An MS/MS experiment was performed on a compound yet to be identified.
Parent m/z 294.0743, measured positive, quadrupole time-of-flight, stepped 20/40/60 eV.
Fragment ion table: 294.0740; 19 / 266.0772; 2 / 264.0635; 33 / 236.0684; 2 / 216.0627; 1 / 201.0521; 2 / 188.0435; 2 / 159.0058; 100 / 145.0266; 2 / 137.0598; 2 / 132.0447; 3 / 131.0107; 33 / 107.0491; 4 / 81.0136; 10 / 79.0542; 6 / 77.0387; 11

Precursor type [M+H-H2O]+; M(neutral) = 294.0743 + 17.0033 = 311.0776 Da.
formula_candidates=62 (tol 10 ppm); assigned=C15H12F3NO3; error=+2.1 ppm; rdbe=9
Interpretation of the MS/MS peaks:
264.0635 C14H9F3NO+, loss of formaldehyde (CH2O)
159.0058 C7H2F3O+, loss of C8H9NO
131.0107 C6H2F3+, loss of C9H9NO2
107.0491 C7H7O+, loss of C8H4F3NO
79.0542 C6H7+, loss of C9H4F3NO2
77.0387 C6H5+, loss of C9H6F3NO2; phenyl
Fragment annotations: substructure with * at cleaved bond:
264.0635 *Cc1cc(NC(=O)c2c(F)ccc(F)c2F)ccc1*
159.0058 *C(=O)c1c(F)ccc(F)c1F
131.0107 *c1c(F)ccc(F)c1F
Formula C15H12F3NO3 - structure C(O)c1cc(NC(=O)c2c(F)ccc(F)c2F)ccc1OC.
